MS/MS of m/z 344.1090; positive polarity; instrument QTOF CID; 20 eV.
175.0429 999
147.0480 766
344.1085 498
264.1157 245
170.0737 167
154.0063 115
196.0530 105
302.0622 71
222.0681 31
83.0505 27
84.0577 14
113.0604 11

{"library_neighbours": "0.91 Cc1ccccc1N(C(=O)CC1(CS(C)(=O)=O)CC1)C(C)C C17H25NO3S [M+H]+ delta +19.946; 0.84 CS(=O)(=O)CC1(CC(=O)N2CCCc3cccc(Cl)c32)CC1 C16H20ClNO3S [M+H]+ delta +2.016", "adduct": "[M+H]+", "formula": "C16H22ClNO3S", "fragments": "264.1157 C15H19ClNO+, 175.0429 C7H11O3S+, 170.0737 C9H13ClN+, 154.0063 C7H5ClNO+, 147.0480 C6H11O2S+", "name": "N-(4-chlorophenyl)-2-[1-(methanesulfonylmethyl)cyclopropyl]-N-(propan-2-yl)acetamide", "smiles": "CC(C)N(C(=O)CC1(CS(C)(=O)=O)CC1)c1ccc(Cl)cc1"}
